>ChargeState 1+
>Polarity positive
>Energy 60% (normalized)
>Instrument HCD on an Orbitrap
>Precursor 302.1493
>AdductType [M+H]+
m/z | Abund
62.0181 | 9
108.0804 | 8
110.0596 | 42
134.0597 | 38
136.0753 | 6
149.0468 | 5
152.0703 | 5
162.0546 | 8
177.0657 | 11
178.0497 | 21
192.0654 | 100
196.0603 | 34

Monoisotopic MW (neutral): 301.1426. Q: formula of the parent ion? C16H20N3O3+. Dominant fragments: 192.0654 C10H10NO3+, 134.0597 C8H8NO+, 110.0596 C6H8NO+. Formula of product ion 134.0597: C8H8NO+. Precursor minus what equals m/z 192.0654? C6H10N2. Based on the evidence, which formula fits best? C16H19N3O3. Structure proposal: COc1cc(=O)n2c(c1C(=O)NCCn1cccc1)CCC2.
